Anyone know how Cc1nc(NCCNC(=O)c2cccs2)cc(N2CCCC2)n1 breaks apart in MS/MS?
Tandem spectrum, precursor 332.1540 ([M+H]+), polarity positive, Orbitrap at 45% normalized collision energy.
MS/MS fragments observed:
Small peaks (up to 5%) | 105.034 121.076 133.076 138.102
Mid-size peaks (5 to 30%) | 145.040 153.048 332.154
Big peaks (over 30%) | 110.990 154.032 179.129 205.145 314.144
